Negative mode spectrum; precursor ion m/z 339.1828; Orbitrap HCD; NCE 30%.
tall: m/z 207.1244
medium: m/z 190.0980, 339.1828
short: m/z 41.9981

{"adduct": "[M-H]-", "neutral_mass": "340.1899", "formula": "C19H24N4O2", "groups": "amide, benzene ring, piperidine, pyrimidine", "smiles": "Cc1ccc(CC(=O)NC2CCCN(c3nc(C)cc(=O)[nH]3)C2)cc1"}
